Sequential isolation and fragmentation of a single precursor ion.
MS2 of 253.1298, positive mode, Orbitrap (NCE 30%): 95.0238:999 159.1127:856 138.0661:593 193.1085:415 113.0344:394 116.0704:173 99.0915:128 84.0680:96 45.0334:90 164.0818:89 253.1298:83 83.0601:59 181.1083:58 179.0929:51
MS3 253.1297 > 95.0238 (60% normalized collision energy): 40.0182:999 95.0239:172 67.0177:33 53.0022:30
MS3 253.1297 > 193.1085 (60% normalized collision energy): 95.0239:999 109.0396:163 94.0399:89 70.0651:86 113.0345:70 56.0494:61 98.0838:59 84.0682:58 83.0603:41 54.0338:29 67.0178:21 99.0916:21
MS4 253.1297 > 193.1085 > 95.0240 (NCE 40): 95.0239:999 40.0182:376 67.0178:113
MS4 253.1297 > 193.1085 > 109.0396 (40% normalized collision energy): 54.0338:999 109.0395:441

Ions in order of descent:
C11H17N4O3+ -(C7H14N2O2)-> C4H3N2O+
C11H17N4O3+ -(C2H4O2)-> C9H13N4O+ -(C5H10N2)-> C4H3N2O+
C11H17N4O3+ -(C2H4O2)-> C9H13N4O+ -(C4H8N2)-> C5H5N2O+
Note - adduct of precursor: [M+H]+. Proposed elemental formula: C11H16N4O3. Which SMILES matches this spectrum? C1CN(C(=O)c2ccn[nH]2)CCN1C(=O)COC.
